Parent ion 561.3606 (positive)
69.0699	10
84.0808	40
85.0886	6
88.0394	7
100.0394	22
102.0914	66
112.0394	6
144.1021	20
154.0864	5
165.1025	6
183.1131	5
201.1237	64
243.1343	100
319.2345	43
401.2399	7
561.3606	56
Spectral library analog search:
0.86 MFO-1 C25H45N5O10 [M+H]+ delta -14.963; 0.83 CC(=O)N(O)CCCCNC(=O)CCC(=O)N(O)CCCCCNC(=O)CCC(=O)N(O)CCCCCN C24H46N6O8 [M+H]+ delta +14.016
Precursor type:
[M+H]+
What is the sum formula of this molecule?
C25H48N6O8
Fragment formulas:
243.1343 C11H19N2O4+, 201.1237 C9H17N2O3+, 102.0914 C5H12NO+
Biosynthetic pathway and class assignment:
Fatty acids > Fatty amides
Structure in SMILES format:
CC(=O)N(O)CCCCCNC(=O)CCC(=O)N(O)CCCCCNC(=O)CCC(=O)N(O)CCCCCN
Name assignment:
deferoxamine
Characteristic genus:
Streptomyces
Instrument:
Orbitrap ID-X, MSn scans merged into one pseudo-MS2
Energy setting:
stepped or merged NCE 20/30/40/45/60
